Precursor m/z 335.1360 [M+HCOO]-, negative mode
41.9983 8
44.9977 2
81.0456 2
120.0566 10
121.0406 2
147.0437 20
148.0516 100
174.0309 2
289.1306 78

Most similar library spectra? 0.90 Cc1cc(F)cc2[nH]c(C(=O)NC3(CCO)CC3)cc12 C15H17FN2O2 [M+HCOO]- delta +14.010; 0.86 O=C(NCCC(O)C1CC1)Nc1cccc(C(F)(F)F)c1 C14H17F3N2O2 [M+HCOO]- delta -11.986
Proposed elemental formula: C14H18N4O3
What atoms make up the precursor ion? C15H19N4O5-
Which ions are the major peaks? 289.1306 C14H17N4O3-; 148.0516 C7H6N3O-; 147.0437 C7H5N3O-
Q: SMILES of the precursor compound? O=C(CN1CCCC1CO)Nc1ccc2[nH]c(=O)[nH]c2c1
Instrument: Orbitrap ID-X, MSn scans merged into one pseudo-MS2
Energy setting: stepped or merged NCE 15/20/40/60
